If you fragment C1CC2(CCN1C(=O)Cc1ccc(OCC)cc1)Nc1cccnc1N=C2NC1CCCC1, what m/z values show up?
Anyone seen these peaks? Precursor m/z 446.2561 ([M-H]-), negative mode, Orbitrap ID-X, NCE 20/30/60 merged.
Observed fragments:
41.9980 3
170.0715 10
199.0980 34
201.1137 2
227.1293 7
239.1296 7
284.1879 100
446.2575 9
